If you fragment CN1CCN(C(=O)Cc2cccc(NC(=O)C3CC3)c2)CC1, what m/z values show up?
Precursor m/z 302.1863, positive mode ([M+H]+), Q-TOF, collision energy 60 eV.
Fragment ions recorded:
strong (>30%): 146.061 132.045 131.073 130.066 106.066 101.108 91.055
medium (5-30%): 99.092
